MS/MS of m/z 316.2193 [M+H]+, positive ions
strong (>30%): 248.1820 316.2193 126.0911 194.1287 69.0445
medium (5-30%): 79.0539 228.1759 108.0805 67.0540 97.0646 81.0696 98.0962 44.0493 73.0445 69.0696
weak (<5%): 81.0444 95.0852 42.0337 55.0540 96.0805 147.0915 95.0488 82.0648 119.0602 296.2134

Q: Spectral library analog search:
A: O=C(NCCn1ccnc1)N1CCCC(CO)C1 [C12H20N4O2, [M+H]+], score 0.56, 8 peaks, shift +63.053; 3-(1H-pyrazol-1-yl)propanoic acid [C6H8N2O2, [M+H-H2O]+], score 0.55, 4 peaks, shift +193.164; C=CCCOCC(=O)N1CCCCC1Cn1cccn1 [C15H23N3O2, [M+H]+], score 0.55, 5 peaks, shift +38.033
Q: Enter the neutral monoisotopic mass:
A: 315.2122
Q: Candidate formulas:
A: C16H27F2N3O (-0.6 ppm), C19H26FN3 (+3.0 ppm), C13H28F3N3O2 (-4.2 ppm); 6 CHNOPSFCl formulas within 5 ppm
Q: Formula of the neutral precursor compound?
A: C16H27F2N3O
Q: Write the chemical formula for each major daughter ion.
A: 248.1820 C13H24F2NO+; 194.1287 C10H16N3O+; 126.0911 C7H12NO+
Q: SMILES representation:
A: CCC(F)(F)C(C)(C)CNC1CC(Cn2ccnc2)CC1O
Q: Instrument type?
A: Orbitrap ID-X
Q: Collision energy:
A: stepped or merged NCE 20/30/60
